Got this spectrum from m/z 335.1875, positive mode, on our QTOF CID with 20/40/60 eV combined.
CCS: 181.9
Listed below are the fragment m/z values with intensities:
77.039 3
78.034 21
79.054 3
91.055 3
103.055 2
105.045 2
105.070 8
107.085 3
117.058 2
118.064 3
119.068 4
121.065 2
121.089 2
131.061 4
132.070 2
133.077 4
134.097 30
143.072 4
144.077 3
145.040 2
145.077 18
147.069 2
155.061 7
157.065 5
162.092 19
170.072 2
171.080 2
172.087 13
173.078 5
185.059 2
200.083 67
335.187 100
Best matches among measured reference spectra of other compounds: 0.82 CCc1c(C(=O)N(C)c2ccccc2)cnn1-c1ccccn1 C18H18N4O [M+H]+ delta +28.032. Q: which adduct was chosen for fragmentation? [M+H]+. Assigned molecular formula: C20H22N4O. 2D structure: CCc1c(C(=O)N(C)c2ccc(C)cc2C)cnn1-c1ccccn1.
